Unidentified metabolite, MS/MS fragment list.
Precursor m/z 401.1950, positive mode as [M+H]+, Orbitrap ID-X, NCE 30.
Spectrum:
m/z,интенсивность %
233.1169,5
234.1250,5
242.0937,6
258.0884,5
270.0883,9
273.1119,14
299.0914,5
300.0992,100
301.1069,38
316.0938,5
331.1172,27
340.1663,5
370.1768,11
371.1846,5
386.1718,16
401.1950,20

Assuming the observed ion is [M+H]+, M is 401.1950 - 1.0073 = 400.1877 Da.
Within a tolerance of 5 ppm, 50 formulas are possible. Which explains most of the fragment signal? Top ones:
C18H29ClN4O4 0.0 ppm, 89%
C16H31ClF2N4OS +0.5 ppm, 80%
C21H30F2O3S -1.6 ppm, 98%
C11H29ClN10O2S -1.7 ppm, 98%
C23H28O6 -2.2 ppm, 100%
Candidate C23H28O6 preferred (-2.2 ppm, RDBE 10); candidates such as C21H30F2O3S achieve the same coverage only with more heteroatom kinds.
What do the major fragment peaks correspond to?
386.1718 C22H26O6+, loss of a methyl radical (CH3)
331.1172 C18H19O6+, loss of C5H10
301.1069 C17H17O5+, loss of C6H12O
300.0992 C17H16O5+, loss of C6H13O
273.1119 C16H17O4+, loss of C7H12O2
Everything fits COc1cc2c(c(OC)c1OC)-c1c(cc3c(c1OC)OCO3)CC(C)C(C)C2, a C23H28O6 molecule.
Pathway, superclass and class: Shikimates and Phenylpropanoids / Lignans
